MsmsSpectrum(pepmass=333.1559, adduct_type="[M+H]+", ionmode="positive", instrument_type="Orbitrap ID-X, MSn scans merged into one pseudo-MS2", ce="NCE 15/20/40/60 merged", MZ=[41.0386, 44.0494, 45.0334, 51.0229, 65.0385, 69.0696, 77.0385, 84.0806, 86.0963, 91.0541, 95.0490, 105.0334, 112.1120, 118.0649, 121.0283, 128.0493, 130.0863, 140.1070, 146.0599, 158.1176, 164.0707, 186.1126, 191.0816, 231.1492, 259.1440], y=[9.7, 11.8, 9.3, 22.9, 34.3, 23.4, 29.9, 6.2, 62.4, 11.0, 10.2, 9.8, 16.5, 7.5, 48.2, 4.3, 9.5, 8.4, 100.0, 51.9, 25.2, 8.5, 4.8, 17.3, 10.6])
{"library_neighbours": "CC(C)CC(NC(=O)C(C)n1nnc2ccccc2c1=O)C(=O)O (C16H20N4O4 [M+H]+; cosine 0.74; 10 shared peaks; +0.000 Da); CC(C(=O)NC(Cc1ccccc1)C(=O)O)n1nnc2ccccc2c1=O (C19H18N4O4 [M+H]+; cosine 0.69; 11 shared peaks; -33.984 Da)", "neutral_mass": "332.1485", "candidate_formulas": "C8H22ClFN8O3 (-0.4 ppm), C16H20N4O4 (+0.5 ppm), C9H26ClN6O3P (-1.9 ppm), C13H21FN4O5 (-2.9 ppm), C13H27ClF2N2OS (-4.4 ppm); 26 CHNOPSFCl formulas within 5 ppm", "formula": "C16H20N4O4", "diagnostic_ions": "86.0963 = leucine/isoleucine immonium, 77.0385 = phenyl", "groups": "carboxylic acid, amide, benzene ring", "smiles": "c12ccccc1c(=O)n(C(C)C(=O)NC(C(=O)O)C(C)CC)nn2", "name": "EiM07-17605"}
